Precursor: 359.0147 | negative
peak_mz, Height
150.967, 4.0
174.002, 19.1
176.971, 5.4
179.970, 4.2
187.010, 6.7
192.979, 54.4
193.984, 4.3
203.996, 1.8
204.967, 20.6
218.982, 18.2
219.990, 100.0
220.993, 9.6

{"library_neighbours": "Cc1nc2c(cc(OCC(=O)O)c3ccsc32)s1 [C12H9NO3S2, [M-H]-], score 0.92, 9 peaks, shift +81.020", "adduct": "[M-H]-", "candidate_formulas": "C16H15ClF2OS2 (-0.3 ppm), C15H7F2N4O3P (-1.1 ppm), C14H11F3N2O2S2 (+1.6 ppm), C11H13ClN6O2S2 (-2.8 ppm), C11H12N4O6S2 (+6.0 ppm); 169 CHNOPSFCl formulas within 10 ppm", "formula": "C14H11F3N2O2S2", "fragments": "219.990 C10H6NOS2-; 204.967 C9H3NOS2-; 176.971 C8H3NS2-", "smiles": "Cc1nc2c(cc(OCC(=O)NCC(F)(F)F)c3ccsc32)s1", "instrument": "Bruker timsTOF Pro 2", "collision_energy": "60 eV", "ccs": "180.4"}
